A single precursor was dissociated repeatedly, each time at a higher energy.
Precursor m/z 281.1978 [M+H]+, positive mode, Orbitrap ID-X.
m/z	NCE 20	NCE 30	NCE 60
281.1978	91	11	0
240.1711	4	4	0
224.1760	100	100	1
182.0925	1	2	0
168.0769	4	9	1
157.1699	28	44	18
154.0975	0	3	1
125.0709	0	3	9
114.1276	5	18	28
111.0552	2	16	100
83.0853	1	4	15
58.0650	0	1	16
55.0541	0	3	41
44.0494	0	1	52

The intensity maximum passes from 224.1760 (C12H22N3O+) at low energy to 111.0552 (C5H7N2O+) at high energy.
Elemental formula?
C14H24N4O2
Resolved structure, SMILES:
Cc1nonc1CC(=O)N1CCN(C)CC1CC(C)C
